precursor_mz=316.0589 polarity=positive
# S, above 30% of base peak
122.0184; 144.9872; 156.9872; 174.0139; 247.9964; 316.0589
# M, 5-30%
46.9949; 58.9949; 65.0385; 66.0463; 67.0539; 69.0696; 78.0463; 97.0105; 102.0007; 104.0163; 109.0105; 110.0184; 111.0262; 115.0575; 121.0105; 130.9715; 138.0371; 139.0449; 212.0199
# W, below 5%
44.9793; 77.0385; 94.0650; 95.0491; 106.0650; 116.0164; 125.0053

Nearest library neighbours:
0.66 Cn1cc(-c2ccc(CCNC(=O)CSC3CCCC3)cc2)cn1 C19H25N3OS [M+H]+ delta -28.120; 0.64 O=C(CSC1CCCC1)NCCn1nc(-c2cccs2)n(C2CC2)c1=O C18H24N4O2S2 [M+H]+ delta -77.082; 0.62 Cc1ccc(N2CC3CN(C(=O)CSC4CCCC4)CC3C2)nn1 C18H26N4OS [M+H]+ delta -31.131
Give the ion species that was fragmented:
[M+H]+
Formulas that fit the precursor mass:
C9H11Cl2N9 (+0.6 ppm), C14H18ClNOS2 (-0.7 ppm), C13H14ClNO6 (+2.1 ppm), C9H7F2N7O4 (-3.6 ppm); 39 CHNOPSFCl formulas within 5 ppm
Neutral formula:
C14H18ClNOS2
Output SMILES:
O=C(CSC1CCCC1)N1CCc2sc(Cl)cc2C1
Instrument:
Orbitrap ID-X, MSn scans merged into one pseudo-MS2
Collision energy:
merged NCE 20/30/40/60
